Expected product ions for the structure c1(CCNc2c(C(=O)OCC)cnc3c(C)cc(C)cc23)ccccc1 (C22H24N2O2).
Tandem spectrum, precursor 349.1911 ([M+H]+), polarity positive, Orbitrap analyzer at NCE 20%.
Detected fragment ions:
strong (>30%): 349.191 [C22H25N2O2+]
medium (5-30%): 241.124 321.160 [C20H21N2O2+]
weak (<5%): 91.054 [C7H7+] 166.087 195.081
